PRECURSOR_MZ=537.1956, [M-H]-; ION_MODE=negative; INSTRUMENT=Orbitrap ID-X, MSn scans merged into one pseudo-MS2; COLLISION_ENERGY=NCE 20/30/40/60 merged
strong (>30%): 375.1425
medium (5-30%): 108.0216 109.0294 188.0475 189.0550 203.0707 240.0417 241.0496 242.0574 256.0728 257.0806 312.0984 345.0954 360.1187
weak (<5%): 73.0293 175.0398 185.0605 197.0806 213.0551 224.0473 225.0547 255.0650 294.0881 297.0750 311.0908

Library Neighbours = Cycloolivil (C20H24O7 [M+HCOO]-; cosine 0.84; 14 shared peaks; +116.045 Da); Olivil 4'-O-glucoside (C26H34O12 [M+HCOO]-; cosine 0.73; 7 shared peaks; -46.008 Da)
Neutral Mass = 538.2050
Candidate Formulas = C16H36Cl2N8O8 (-0.8 ppm), C18H34F3N4O9P (+2.5 ppm), C26H34O12 (-4.0 ppm), C32H28F2N4S (+4.8 ppm); 230 CHNOPSFCl formulas within 5 ppm
Formula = C26H34O12
Fragments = 375.1425 C20H23O7-; 257.0806 C15H13O4-; 256.0728 C15H12O4-
Class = Lignan glycosides
Smiles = COc1cc2c(cc1O)C(c1ccc(OC3OC(CO)C(O)C(O)C3O)c(OC)c1)C(CO)C(O)(CO)C2
Name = (+)-Cycloolivil glucoside
Reported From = Stereospermum cylindricum
